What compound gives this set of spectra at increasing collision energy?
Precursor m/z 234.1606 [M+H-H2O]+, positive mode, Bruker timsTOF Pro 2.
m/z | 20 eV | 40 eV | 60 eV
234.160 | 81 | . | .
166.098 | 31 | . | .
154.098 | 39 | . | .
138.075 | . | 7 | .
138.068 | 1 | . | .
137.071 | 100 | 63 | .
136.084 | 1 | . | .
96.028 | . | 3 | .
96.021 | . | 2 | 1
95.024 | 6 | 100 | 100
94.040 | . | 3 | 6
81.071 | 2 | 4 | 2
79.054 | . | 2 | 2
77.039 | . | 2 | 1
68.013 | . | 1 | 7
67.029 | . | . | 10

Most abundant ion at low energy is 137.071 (C7H9N2O+); at high energy it is 95.024 (C4H3N2O+).
{"fragments": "166.098 C8H12N3O+; 154.098 C7H12N3O+; 137.071 C7H9N2O+; 95.024 C4H3N2O+; 67.029 C3H3N2+", "formula": "C13H21N3O2", "smiles": "CC(C)n1cnc(C(=O)NCC2CCCC2O)c1"}
